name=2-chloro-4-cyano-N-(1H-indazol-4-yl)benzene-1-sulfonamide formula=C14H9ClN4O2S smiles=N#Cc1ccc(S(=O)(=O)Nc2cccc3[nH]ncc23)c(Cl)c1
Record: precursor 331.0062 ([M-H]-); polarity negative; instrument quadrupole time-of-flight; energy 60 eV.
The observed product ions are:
90.0098	29
115.0298	72
131.0484	49
132.0563	100
165.0459	38
202.0537	56
203.0507	70
230.0595	37
Collision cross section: 169.1
